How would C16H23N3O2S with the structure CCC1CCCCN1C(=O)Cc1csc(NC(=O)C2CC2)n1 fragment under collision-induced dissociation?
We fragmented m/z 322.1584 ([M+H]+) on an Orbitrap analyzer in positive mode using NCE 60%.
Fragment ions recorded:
{41.0384, 5} C3H5+
{55.0540, 39} C4H7+
{69.0332, 73} C4H5O+
{69.0696, 6} C5H9+
{84.0805, 4} C5H10N+
{95.0128, 3}
{97.1009, 17} C7H13+
{112.1119, 7} C7H14N+
{113.0165, 53} C4H5N2S+
{114.1275, 100} C7H16N+
{115.0322, 6} C4H7N2S+
{140.1068, 34} C8H14NO+
{141.0115, 8} C5H5N2OS+
{154.0318, 3}
{181.0431, 18} C8H9N2OS+
{254.1326, 11} C12H20N3OS+
